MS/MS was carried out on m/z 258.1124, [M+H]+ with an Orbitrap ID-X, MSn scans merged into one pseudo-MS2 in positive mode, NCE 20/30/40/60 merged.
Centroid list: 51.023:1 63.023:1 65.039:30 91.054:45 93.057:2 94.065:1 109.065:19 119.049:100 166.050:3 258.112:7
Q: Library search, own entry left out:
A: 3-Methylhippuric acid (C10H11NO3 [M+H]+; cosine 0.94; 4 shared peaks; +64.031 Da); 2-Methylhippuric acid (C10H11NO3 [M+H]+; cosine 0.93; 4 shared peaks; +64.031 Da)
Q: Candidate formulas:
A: C15H15NO3 (-0.3 ppm), C7H19N3O5S (+2.3 ppm), C10H16ClN5O (+3.1 ppm), C9H16N5O2P (+3.7 ppm), C12H16FNO4 (-4.7 ppm); 13 CHNOPSFCl formulas within 5 ppm
Q: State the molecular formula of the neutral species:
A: C15H15NO3
Q: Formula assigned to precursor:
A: C15H16NO3+
Q: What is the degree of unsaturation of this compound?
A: 9
Q: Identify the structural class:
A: Carbonyl compounds
Q: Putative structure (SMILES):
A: Cc1ccc(C(=O)c2ccc(CC(=O)O)n2C)cc1
Q: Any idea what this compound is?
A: tolmetin
